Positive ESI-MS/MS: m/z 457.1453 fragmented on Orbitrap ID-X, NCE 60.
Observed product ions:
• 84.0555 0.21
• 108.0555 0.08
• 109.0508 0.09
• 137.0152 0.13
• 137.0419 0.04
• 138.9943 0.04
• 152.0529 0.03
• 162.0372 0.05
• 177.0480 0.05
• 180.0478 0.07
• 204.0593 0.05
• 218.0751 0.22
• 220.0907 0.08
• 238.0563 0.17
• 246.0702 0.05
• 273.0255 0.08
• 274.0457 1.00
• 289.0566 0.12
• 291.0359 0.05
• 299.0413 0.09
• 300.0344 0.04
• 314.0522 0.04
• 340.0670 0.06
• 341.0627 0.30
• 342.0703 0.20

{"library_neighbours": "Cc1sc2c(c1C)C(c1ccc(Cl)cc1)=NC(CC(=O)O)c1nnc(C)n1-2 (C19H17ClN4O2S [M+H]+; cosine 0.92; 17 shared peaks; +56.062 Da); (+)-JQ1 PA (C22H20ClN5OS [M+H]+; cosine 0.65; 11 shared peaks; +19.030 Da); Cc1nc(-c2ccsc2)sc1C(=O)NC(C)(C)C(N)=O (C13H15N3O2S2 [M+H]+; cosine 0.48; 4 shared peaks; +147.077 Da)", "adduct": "[M+H]+", "formula": "C23H25ClN4O2S", "fragments": "274.0457 C15H13ClNS+; 218.0751 C11H12N3S+; 84.0555 C3H6N3+", "class": "Organoheterocyclic compounds > Thienodiazepines", "groups": "ester; benzene ring; thiophene; aryl chloride", "smiles": "Cc1sc2c(c1C)C(c1ccc(Cl)cc1)=NC(CC(=O)OC(C)(C)C)c1nnc(C)n1-2", "name": "(-)-JQ1"}
